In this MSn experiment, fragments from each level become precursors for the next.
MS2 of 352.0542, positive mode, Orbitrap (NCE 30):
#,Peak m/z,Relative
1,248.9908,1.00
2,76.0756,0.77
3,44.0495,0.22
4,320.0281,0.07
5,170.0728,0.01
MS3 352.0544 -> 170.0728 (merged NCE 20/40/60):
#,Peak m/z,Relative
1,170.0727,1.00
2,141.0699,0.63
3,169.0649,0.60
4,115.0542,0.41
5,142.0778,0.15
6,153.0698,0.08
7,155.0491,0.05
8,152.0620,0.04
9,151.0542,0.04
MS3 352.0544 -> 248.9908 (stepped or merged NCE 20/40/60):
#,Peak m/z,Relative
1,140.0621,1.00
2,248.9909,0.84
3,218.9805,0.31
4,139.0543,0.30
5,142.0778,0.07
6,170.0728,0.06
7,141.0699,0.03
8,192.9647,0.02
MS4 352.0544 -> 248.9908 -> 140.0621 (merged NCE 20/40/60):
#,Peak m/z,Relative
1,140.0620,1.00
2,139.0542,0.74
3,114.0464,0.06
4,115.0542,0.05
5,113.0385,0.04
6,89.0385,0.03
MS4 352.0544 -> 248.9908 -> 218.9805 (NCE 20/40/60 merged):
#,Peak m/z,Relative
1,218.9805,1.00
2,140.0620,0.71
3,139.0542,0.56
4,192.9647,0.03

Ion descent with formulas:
C16H19BrNO3+ -(C4H9BrNO2)-> C12H10O+
C16H19BrNO3+ -(C4H9NO2)-> C12H10BrO+ -(CH2BrO)-> C11H8+
C16H19BrNO3+ -(C4H9NO2)-> C12H10BrO+ -(CH2O)-> C11H8Br+
1. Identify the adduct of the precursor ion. [M+H]+
2. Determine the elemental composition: C16H18BrNO3
3. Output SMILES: COCCNC(=O)Cc1c(OC)ccc2cc(Br)ccc12
